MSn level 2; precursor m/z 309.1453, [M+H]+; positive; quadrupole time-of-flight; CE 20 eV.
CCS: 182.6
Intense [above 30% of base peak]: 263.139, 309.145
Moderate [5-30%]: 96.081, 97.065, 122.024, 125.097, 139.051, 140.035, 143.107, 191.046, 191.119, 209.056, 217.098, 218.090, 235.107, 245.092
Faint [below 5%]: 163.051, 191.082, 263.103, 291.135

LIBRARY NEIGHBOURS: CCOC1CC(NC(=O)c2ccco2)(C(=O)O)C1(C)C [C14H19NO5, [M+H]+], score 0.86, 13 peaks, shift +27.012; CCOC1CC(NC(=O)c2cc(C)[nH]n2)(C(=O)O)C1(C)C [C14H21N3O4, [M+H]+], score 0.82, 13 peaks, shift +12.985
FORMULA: C15H20N2O5
FRAGMENTS: 263.139 C14H19N2O3+; 245.092 C13H13N2O3+; 217.098 C12H13N2O2+; 209.056 C9H9N2O4+; 122.024 C6H4NO2+
SMILES: CCOC1CC(NC(=O)c2cc[nH]c(=O)c2)(C(=O)O)C1(C)C
